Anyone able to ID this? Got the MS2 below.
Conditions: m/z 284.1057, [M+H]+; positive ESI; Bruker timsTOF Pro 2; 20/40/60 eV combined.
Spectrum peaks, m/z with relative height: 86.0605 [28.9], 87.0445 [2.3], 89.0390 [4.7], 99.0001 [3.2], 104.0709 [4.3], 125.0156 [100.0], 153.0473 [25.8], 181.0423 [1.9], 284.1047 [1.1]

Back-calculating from [M+H]+, 284.1057 - 1.0073 yields a neutral mass of 283.0984 Da.
30 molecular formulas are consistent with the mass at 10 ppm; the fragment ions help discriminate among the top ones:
C12H17N3O3S -2.3 ppm, 100%
C14H18ClNO3 +3.2 ppm, 100%
C13H18NO4P +3.8 ppm, 100%
C12H14FN3O4 +5.6 ppm, 100%
Same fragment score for C14H18ClNO3 and C12H17N3O3S; reported formula C14H18ClNO3 (error +3.2 ppm, RDBE 6).
Fragment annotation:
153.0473 C9H10Cl+, loss of C5H9NO3
125.0156 C7H6Cl+, loss of C7H13NO3; chlorobenzyl
104.0709 C4H10NO2+, loss of C10H9ClO
89.0390 C7H5+, loss of C7H14ClNO3
86.0605 C4H8NO+, loss of C10H11ClO2
Structure: CC(Cc1cccc(Cl)c1)C(=O)NCCCC(=O)O (C14H18ClNO3).
